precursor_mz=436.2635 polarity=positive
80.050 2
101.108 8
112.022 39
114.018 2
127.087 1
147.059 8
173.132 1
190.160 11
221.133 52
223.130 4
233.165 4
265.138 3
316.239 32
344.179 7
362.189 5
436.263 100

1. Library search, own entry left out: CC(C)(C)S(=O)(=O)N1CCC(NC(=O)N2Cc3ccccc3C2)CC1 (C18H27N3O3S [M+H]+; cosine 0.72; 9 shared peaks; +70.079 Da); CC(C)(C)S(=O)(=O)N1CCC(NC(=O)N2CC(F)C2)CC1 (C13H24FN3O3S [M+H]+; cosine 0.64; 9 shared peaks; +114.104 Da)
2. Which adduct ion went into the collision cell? [M+H]+
3. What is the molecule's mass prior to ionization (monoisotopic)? 435.2556
4. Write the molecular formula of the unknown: C23H37N3O3S
5. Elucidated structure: CC(C)(C)S(=O)(=O)N1CCC(NC(=O)NCC2(c3ccccc3)CCCCC2)CC1
6. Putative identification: 3-[1-(2-methylpropane-2-sulfonyl)piperidin-4-yl]-1-[(1-phenylcyclohexyl)methyl]urea
7. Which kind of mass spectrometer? Bruker timsTOF Pro 2
8. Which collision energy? 20 eV
9. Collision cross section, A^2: 198.5
